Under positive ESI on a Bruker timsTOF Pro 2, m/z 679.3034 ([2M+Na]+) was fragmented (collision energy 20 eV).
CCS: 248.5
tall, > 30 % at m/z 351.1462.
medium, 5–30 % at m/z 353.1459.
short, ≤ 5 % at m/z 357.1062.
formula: C14H24N4O3S
